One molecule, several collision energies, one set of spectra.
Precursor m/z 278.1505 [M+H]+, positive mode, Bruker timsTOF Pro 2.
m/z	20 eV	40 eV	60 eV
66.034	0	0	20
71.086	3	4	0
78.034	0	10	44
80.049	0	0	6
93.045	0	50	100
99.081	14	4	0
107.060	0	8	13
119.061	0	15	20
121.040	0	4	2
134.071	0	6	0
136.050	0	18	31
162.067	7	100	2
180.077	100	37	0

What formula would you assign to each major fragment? 180.077 C8H10N3O2+, 162.067 C8H8N3O+, 136.050 C6H6N3O+, 99.081 C6H11O+. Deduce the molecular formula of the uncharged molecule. C14H19N3O3. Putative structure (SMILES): CC(C)(C)CC(=O)OCCn1nc2ccccn2c1=O.
